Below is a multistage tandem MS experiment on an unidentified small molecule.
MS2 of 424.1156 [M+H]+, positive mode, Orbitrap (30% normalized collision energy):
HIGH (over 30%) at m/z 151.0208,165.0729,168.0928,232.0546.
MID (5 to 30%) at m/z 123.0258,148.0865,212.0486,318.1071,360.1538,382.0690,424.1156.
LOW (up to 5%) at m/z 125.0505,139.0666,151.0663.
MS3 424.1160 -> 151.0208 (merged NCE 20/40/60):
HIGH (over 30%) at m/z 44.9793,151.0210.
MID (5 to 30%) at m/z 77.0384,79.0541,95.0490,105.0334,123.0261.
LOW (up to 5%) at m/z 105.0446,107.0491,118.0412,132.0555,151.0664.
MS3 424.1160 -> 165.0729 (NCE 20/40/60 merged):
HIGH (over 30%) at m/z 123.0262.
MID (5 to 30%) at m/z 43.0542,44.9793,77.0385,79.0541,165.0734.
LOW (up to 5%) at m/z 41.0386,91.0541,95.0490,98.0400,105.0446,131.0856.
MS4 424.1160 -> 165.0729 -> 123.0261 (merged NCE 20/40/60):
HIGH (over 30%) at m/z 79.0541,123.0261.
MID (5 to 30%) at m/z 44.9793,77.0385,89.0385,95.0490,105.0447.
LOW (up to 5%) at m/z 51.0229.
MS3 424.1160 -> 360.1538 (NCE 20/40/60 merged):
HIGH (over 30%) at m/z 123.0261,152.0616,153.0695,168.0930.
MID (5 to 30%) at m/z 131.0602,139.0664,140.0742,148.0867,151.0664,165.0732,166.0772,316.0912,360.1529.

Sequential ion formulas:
C19H23FN3O3S2+ -(C11H16FN3O2S)-> C8H7OS+
C19H23FN3O3S2+ -(C9H10FN3O3S)-> C10H13S+ -(C3H6)-> C7H7S+
C19H23FN3O3S2+ -(O2S)-> C19H23FN3OS+
{"formula": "C19H22FN3O3S2", "smiles": "CC(C)Sc1ccc(CC(=O)Nc2cc3c(cc2F)N(C)S(=O)(=O)N3C)cc1"}
